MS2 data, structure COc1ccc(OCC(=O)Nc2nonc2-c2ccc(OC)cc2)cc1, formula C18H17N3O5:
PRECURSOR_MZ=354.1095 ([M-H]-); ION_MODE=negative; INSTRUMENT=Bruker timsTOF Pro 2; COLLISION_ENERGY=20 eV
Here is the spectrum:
minor at m/z 146.025 [C8H4NO2-]	161.048.
moderate at m/z 221.057.
major at m/z 98.012	108.022 [C4H2N3O-]	123.045 [C7H7O2-]	205.063	354.111 [C18H16N3O5-].
